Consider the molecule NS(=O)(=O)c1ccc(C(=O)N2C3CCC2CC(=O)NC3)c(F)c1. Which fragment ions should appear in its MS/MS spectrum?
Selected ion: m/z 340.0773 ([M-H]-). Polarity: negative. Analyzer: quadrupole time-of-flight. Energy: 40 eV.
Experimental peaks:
276.116:100 110.042:83 340.080:32 277.111:15 234.106:12 174.003:11 214.100:8 256.109:7 139.087:4 90.035:4 153.997:3 233.111:2 134.025:2 176.063:2 109.034:2 153.047:2 135.036:2 111.025:2
CCS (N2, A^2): 181.3
